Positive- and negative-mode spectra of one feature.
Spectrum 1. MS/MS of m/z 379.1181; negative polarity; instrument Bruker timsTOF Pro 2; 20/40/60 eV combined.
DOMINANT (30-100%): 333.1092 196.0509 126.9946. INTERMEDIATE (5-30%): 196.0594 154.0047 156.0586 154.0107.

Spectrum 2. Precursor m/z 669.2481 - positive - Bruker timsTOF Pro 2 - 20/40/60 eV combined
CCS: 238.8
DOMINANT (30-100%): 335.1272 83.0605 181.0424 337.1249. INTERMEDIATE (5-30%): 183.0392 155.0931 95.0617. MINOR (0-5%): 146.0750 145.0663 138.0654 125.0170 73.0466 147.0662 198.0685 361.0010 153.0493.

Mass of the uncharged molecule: 334.1199 from 379.1181 as [M+HCOO]-, 334.1204 from 669.2481 as [2M+H]+.
Formula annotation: C16H19ClN4O2. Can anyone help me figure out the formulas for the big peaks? from the [M+HCOO]- precursor, 333.1092 C16H18ClN4O2-; 156.0586 C8H11ClN-; 154.0047 C7H5ClNO-; 126.9946 C6H4ClO-. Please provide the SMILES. c1nn(C)cc1CNC(=O)NC1CCCOc2cc(Cl)ccc21.
